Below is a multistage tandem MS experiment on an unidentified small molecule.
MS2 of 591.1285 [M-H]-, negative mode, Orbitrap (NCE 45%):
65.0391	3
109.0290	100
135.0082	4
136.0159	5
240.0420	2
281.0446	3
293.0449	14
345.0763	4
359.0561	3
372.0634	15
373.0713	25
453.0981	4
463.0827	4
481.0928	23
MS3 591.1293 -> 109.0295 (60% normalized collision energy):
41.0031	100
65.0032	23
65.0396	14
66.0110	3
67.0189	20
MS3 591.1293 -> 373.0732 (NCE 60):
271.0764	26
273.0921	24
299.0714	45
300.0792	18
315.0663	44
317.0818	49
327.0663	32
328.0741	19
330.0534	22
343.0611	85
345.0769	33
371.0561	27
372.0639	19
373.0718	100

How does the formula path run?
C34H23O10- -(C28H18O8)-> C6H5O2-
C34H23O10- -(C12H10O4)-> C22H13O6-
FORMULA: C34H24O10
SMILES: CC12CC(c3ccc(O)cc3O1)C13OC1(c1ccc(O)cc1O)Oc1cc(-c4cc5ccc(O)cc5o4)cc(O)c1C3C2=O
NAME: Mulberrofuran q
REPORTED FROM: Morus alba, Morus mongolica
